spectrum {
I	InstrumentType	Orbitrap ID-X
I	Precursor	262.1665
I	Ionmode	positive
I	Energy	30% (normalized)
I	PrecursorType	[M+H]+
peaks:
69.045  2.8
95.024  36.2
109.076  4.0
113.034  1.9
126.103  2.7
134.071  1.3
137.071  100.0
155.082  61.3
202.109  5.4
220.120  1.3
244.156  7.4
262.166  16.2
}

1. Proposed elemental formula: C13H19N5O
2. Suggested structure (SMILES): CCc1nn(C)cc1NC(=O)c1ccn(C(C)C)n1
